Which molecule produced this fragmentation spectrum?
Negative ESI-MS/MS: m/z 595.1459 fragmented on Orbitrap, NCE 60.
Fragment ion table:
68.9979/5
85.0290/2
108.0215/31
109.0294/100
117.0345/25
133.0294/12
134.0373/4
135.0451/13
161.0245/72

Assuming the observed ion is [M-H]-, M is 595.1459 + 1.0073 = 596.1532 Da.
Tolerance 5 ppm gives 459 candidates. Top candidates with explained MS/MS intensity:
C30H19F3N8O3 -0.1 ppm, 99%
C25H32Cl2F6O5 +0.1 ppm, 99%
C33H31Cl2FO5 -0.1 ppm, 99%
C25H25N8O8P -0.2 ppm, 99%
C30H28O13 +0.3 ppm, 99%
Parsimony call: C30H28O13 (+0.3 ppm, RDBE 17) beats C30H19F3N8O3, which covers the fragments equally but needs more heteroatom kinds.
So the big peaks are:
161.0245 C9H5O3-, loss of C21H22O10
135.0451 C8H7O2-, loss of C22H20O11
134.0373 C8H6O2-, loss of C22H21O11
133.0294 C8H5O2-, loss of C22H22O11
117.0345 C8H5O-, loss of C22H22O12
109.0294 C6H5O2-, loss of C24H22O11
108.0215 C6H4O2-, loss of C24H23O11
68.9979 C3HO2-, loss of C27H26O11
Candidate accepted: O=C1C=CC(O)(C=CC(=O)OCC2OC(Oc3ccc(O)cc3)C(O)C(OC(=O)C=CC3(O)C=CC(=O)C=C3)C2O)C=C1, C30H28O13.
To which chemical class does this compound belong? Saccharolipids
